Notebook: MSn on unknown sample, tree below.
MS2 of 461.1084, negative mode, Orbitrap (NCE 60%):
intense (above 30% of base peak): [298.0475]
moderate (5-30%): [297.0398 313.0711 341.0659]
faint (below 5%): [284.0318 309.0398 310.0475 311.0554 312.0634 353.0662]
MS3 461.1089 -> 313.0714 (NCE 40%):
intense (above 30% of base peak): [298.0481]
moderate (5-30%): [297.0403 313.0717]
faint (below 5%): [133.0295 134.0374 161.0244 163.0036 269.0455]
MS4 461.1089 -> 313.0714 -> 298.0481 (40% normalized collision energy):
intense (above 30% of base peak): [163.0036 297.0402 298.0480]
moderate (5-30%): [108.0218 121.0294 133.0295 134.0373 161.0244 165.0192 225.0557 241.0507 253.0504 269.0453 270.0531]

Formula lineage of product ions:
C22H21O11- -(C5H8O5)-> C17H13O6- -(CH3)-> C16H10O6-
Question: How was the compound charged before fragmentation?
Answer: [M-H]-
Question: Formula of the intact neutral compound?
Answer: C22H22O11
Question: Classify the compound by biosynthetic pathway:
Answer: Shikimates and Phenylpropanoids; Flavonoids
Question: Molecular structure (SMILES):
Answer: C1(c2c(O)cc3oc(-c4ccc(O)c(OC)c4)cc(=O)c3c2O)OC(CO)C(O)C(O)C1O
Question: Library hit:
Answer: Isoscoparin
Question: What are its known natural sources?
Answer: Isatis tinctoria, Gentiana sino-ornata, Gentiana orbicularis, among others
